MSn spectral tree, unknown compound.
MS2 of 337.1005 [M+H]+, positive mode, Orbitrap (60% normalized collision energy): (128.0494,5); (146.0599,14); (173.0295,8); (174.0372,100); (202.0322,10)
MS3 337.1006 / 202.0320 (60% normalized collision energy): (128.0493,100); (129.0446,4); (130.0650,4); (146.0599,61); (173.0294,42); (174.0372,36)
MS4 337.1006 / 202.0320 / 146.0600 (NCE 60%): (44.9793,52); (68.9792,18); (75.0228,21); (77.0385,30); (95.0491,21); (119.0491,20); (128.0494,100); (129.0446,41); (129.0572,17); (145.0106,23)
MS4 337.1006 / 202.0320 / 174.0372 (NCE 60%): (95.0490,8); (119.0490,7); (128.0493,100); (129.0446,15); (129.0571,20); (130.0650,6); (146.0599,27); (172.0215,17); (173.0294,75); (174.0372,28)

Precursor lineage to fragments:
C19H17N2O2S+, minus C8H9NO gives C11H8NOS+, minus C2S gives C9H8NO+
C19H17N2O2S+, minus C8H9NO gives C11H8NOS+, minus CO gives C10H8NS+
{"formula": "C19H16N2O2S", "name": "N-(4-acetylphenyl)-2-(isoquinolin-1-ylsulfanyl)acetamide", "smiles": "S(CC(=O)Nc1ccc(C(C)=O)cc1)c1nccc2ccccc12"}
